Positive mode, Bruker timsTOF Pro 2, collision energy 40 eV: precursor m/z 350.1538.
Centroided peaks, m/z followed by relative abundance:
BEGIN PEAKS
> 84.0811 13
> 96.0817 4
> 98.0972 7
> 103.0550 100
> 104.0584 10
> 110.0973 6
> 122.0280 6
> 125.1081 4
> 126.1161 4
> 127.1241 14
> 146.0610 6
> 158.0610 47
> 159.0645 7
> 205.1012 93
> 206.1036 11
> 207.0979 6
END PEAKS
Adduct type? [M+H]+. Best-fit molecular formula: C17H23N3O3S. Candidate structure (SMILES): CS(=O)(=O)NCC1CCCCN1Cc1ncc(-c2ccccc2)o1.
